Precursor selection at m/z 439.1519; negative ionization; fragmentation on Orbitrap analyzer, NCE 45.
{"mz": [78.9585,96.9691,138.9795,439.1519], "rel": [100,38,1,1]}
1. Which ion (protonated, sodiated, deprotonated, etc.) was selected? [M-H]-
2. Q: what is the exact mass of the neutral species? 440.1600
3. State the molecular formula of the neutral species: C21H29O8P
4. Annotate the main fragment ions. 96.9691 H2O4P-, 78.9585 O3P-
5. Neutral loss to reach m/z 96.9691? C21H26O4
6. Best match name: Prednisolone phosphate
7. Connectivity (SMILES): C1=CC(=O)C=C2CCC3C(C(O)CC4(C)C3CCC4(O)C(=O)COP(=O)(O)O)C12C
